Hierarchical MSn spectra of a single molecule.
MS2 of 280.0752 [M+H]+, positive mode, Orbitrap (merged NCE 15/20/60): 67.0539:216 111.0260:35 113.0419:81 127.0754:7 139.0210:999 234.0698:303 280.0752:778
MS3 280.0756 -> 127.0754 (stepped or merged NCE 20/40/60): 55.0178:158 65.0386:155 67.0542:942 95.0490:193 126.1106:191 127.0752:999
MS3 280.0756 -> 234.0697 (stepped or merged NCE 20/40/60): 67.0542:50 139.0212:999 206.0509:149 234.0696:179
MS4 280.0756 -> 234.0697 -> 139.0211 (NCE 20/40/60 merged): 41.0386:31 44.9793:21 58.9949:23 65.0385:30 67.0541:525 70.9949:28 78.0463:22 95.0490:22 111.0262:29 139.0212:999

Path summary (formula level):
C12H14N3O3S+ -(CH2O2)-> C11H12N3OS+ -(C4H5N3)-> C7H7OS+
Formula	C12H13N3O3S
Smiles	Cc1cc(C(=O)Nc2cnn(CC(=O)O)c2)sc1C
